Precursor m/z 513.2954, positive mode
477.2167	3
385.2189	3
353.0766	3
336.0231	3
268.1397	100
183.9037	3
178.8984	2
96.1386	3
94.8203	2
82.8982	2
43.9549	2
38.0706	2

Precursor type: [2M+Na]+. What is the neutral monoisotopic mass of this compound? 245.1528. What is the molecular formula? C14H19N3O. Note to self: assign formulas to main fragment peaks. 268.1397 C14H19N3NaO+. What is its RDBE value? 7. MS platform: Bruker timsTOF Pro 2. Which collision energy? 20 eV. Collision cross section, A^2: 241.4.
